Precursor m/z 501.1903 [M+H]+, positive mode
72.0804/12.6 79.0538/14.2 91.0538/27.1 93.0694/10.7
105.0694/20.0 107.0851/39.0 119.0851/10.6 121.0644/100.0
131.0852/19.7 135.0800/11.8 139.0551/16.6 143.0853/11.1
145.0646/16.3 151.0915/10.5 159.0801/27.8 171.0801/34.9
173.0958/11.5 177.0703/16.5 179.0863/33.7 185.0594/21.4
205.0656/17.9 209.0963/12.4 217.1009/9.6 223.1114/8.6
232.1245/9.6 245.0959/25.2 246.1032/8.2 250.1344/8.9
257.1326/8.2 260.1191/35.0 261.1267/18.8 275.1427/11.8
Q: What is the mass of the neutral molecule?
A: 500.1844
Q: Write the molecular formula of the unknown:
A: C25H31F3O5S
Q: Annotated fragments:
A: 179.0863 C11H12FO+, 121.0644 C8H9O+, 107.0851 C8H11+
Q: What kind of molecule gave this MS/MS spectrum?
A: Steroids and steroid derivatives / Steroid esters
Q: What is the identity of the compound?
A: Fluticasone propionate
Q: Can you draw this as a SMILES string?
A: C1(C)CC2C3CC(F)C4=CC(=O)C=CC4(C)C3(F)C(O)CC2(C)C1(OC(=O)CC)C(=O)SCF
Q: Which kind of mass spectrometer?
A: Orbitrap ID-X
Q: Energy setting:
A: 60% (normalized)
